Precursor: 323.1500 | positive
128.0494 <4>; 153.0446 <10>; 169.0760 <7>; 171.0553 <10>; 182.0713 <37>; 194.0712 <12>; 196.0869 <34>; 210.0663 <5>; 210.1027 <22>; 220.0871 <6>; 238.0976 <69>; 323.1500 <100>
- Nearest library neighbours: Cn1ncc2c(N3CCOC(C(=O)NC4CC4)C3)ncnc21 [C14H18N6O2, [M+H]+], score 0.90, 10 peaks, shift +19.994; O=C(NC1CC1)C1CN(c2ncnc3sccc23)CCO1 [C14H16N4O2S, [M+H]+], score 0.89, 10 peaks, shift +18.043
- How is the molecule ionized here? [M+H]+
- Which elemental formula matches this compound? C18H18N4O2
- Which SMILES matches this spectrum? N#Cc1cc2ccccc2nc1N1CCOC(C(=O)NC2CC2)C1
- Library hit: 4-(3-cyanoquinolin-2-yl)-N-cyclopropylmorpholine-2-carboxamide
- Instrument: Orbitrap ID-X, MSn scans merged into one pseudo-MS2
- Energy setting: stepped or merged NCE 20/30/40/45/60
